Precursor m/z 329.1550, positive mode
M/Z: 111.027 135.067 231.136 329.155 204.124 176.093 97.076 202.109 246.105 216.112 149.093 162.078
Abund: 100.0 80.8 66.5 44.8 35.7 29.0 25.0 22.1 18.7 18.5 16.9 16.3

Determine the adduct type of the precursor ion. [M+H]+. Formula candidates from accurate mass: C13H27ClFN2O2P (-1.7 ppm), C16H20N6S (+2.2 ppm), C15H22ClFN4O (+3.4 ppm), C23H20O2 (+4.2 ppm), C12H26ClFN4OS (-6.9 ppm); 49 CHNOPSFCl formulas within 10 ppm. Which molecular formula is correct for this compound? C16H20N6S. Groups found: tertiary amine; piperazine; thiophene. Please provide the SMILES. Cc1nnc2ccc(N3CCN(CCc4cccs4)CC3)nn12. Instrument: Bruker timsTOF Pro 2. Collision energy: 40 eV. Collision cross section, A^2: 183.6.
